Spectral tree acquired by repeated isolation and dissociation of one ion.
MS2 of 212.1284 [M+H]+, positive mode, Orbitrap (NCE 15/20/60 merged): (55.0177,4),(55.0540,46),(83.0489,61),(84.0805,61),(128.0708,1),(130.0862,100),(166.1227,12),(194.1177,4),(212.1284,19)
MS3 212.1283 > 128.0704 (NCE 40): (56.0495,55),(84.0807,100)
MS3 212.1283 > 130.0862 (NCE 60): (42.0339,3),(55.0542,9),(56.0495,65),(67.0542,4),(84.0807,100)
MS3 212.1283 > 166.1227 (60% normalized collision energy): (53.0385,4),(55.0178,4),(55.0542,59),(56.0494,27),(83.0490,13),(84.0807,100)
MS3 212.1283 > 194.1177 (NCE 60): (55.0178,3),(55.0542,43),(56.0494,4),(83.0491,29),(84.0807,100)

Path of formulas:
C11H18NO3+ -(C5H8O)-> C6H10NO2+
C11H18NO3+ -(C5H6O)-> C6H12NO2+
C11H18NO3+ -(CH2O2)-> C10H16NO+
C11H18NO3+ -(H2O)-> C11H16NO2+
Question: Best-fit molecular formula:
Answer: C11H17NO3
Question: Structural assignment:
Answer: C1(C(=O)O)CCCCN1C(=O)C1CC1C
